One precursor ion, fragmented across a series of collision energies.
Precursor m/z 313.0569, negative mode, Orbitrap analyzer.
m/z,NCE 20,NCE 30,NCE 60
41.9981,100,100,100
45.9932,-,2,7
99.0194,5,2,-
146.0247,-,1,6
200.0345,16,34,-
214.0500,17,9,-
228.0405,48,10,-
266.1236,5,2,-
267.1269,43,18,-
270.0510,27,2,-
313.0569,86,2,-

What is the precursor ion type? [M-H]-
Exercise: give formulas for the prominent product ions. 270.0510 C13H8N3O4-, 228.0405 C11H6N3O3-, 200.0345 C11H6NO3-, 41.9981 CNO-
Formula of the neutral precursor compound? C14H10N4O5
What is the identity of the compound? dantrolene
Propose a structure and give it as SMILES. O=C1CN(N=Cc2ccc(-c3ccc([N+](=O)[O-])cc3)o2)C(=O)N1
